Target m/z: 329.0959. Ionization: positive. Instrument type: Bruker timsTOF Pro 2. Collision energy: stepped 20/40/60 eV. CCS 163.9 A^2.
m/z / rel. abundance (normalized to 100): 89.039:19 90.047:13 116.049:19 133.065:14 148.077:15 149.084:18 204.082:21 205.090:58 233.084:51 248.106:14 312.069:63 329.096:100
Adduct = [M+H-CH3OH]+
Formula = C18H20N2O4S
Smiles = COCC(NS(=O)(=O)c1cccc(C)c1C#N)c1cccc(OC)c1
